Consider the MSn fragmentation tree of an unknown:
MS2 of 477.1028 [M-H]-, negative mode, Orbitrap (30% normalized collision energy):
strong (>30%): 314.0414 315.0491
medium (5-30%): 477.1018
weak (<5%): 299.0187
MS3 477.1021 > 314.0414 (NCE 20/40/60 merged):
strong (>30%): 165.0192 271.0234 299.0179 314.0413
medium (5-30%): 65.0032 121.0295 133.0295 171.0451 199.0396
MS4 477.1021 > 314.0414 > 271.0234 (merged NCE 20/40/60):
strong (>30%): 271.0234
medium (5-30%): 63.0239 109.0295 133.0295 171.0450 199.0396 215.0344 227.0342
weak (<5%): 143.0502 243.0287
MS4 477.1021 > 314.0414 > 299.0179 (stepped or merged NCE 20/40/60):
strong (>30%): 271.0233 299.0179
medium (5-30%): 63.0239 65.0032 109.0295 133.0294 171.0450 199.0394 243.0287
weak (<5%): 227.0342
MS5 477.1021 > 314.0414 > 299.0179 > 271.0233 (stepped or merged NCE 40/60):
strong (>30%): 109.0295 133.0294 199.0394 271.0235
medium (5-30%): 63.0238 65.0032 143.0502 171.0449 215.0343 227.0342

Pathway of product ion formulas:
C22H21O12- -(C6H11O5)-> C16H10O7- -(C2H3O)-> C14H7O6-
C22H21O12- -(C6H11O5)-> C16H10O7- -(CH3)-> C15H7O7- -(CO)-> C14H7O6-
formula: C22H22O12
name: Rhamnetin 3-O-
smiles: C1(O)C(O)C(CO)OC(Oc2c(-c3ccc(O)c(O)c3)oc3cc(OC)cc(O)c3c2=O)C1O
